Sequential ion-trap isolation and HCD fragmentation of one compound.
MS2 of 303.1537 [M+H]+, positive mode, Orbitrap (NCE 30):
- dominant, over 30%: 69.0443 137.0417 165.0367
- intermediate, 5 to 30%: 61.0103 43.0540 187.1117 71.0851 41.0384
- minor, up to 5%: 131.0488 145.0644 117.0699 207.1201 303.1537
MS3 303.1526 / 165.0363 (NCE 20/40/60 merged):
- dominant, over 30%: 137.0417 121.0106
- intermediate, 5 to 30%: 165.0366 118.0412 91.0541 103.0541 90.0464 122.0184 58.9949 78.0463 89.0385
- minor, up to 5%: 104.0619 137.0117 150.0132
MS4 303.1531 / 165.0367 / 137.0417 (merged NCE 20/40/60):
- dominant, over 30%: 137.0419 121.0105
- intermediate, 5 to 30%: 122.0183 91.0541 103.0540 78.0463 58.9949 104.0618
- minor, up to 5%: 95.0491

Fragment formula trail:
C17H23N2OS+, minus C8H14N2 gives C9H9OS+, minus CO gives C8H9S+
Chemical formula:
C17H22N2OS
Which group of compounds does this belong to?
Benzenoids / Phenol ethers
Enter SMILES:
CCCCCOc1ccccc1C(=CSC)n1ccnc1
Proposed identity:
Neticonazole
